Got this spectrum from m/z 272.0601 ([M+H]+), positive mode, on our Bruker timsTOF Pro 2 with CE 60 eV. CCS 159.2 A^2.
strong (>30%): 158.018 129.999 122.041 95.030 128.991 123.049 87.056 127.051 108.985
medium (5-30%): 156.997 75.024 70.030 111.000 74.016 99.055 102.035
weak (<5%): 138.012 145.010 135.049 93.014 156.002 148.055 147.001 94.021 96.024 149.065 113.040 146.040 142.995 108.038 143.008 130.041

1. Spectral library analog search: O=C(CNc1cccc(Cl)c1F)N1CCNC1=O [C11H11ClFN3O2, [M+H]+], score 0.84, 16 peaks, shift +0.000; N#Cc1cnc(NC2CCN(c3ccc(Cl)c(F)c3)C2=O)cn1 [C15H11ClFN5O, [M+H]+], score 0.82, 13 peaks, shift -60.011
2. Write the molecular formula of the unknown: C11H11ClFN3O2
3. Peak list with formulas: 158.018 C7H6ClFN+, 129.999 C6H4ClF+, 128.991 C6H3ClF+, 127.051 C5H7N2O2+, 123.049 C7H6FN+, 122.041 C7H5FN+, 95.030 C6H4F+, 87.056 C3H7N2O+
4. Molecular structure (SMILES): O=C(CNc1ccc(F)c(Cl)c1)N1CCNC1=O
